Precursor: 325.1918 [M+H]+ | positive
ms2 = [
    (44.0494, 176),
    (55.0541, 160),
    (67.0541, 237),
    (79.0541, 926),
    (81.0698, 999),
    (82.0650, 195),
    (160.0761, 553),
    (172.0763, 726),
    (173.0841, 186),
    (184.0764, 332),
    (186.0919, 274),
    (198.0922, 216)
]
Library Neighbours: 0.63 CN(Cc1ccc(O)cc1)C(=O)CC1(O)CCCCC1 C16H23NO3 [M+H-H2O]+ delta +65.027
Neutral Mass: 324.1838
Formula: C20H24N2O2
Class: Alkaloids and derivatives > Cinchona alkaloids
Np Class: Alkaloids; Tryptophan alkaloids
Smiles: C=CC1CN2CCC1CC2C(O)c1ccnc2ccc(OC)cc12
Reported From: Cinchona calisaya, Cinchona pubescens, among others
Instrument: Orbitrap ID-X
Collision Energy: NCE 60%
